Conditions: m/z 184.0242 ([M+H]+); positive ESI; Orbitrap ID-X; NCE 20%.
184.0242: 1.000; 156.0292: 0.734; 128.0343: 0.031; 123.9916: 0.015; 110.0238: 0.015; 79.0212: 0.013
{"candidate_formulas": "C7H5NO5 (+0.8 ppm), C5H7F2NO2S (+2.0 ppm), C8H9NS2 (-3.9 ppm)", "formula": "C7H5NO5", "fragments": "156.0292 C6H6NO4+", "smiles": "O=C(O)c1cc(=O)cc(C(=O)O)[nH]1", "name": "Chelidamic acid"}
